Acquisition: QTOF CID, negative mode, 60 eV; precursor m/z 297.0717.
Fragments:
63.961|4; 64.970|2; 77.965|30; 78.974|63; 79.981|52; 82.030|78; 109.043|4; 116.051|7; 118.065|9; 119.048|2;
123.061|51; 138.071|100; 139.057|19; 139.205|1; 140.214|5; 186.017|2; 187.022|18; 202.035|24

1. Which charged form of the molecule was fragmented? [M-H]-
2. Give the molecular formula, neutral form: C13H15FN2O3S
3. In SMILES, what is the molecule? Cc1cc(S(=O)(=O)NCc2ocnc2C)cc(C)c1F
